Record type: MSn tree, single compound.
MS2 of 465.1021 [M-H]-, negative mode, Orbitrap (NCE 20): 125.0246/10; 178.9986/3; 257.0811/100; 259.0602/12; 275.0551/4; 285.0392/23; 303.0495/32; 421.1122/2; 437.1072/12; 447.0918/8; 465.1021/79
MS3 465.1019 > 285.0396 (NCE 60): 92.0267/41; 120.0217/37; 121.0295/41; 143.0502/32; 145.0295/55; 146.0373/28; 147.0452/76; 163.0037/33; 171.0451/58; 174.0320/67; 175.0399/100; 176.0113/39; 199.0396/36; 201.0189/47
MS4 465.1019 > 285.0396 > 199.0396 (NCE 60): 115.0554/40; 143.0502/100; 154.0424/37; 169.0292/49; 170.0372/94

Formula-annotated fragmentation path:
C21H21O12- -(C6H12O6)-> C15H9O6- -(C3H2O3)-> C12H7O3-
Q: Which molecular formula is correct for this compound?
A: C21H22O12
Q: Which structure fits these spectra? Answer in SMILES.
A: O=C1c2c(O)cc(O)cc2OC(c2ccc(O)c(OC3OC(CO)C(O)C(O)C3O)c2)C1O
Q: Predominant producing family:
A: Pinaceae
